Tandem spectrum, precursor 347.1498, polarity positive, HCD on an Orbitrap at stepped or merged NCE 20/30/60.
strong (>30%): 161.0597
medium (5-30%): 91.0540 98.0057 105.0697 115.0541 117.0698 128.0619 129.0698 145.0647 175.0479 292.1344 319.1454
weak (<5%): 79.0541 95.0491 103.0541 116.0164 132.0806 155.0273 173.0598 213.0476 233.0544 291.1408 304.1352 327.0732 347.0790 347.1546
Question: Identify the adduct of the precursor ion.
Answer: [M+H]+
Question: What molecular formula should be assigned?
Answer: C20H18N4O2
Question: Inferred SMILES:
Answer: Cc1ccc2c(Cn3nnnc3CCc3ccccc3)cc(=O)oc2c1
